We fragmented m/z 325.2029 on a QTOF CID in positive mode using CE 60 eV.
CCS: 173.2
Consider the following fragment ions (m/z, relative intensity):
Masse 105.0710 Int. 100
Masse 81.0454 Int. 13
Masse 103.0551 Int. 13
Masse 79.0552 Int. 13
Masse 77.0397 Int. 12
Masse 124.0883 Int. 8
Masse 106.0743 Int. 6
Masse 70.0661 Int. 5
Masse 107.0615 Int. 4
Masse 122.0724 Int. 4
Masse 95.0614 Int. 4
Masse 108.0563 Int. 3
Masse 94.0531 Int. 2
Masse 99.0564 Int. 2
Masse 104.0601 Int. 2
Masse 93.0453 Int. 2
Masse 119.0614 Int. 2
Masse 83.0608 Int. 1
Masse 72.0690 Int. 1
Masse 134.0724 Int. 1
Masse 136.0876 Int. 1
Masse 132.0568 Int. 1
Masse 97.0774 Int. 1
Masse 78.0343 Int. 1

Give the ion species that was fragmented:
[M+H]+
So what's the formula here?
C19H24N4O
Any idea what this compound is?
1-(3-{methyl[(pyrimidin-2-yl)methyl]amino}pyrrolidin-1-yl)-2-(4-methylphenyl)ethan-1-one
Deduced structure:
Cc1ccc(CC(=O)N2CCC(N(C)Cc3ncccn3)C2)cc1
